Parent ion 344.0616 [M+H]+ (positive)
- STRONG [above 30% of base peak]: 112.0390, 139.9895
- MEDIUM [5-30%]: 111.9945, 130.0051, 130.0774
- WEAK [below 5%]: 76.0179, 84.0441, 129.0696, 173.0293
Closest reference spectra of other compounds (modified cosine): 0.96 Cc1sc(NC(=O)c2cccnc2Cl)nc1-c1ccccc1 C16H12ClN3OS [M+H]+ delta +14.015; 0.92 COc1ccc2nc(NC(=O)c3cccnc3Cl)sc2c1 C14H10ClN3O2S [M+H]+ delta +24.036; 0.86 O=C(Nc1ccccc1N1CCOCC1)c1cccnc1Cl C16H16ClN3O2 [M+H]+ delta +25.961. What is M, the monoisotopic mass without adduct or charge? 343.0546. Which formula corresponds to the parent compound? C17H14ClN3OS. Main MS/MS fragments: 139.9895 C6H3ClNO+, 111.9945 C5H3ClN+. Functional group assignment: amide, benzene ring, pyridine, thiazole, aryl chloride. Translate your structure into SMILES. Cc1ccc(-c2csc(NC(=O)c3cccnc3Cl)n2)c(C)c1. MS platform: Orbitrap ID-X. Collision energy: NCE 60.
